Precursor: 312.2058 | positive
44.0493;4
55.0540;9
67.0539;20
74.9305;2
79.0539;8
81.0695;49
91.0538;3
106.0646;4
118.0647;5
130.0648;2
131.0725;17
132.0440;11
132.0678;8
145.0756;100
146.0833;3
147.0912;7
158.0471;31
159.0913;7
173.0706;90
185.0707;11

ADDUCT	[M+H]+
NEUTRAL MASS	311.1998
FORMULA	C19H25N3O
RDBE	9
GROUPS	urea; benzene ring; indole
SMILES	Cn1ccc2ccc(NC(=O)N3CC4CCCCCCC43)cc21
INSTRUMENT	Orbitrap ID-X
COLLISION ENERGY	NCE 60
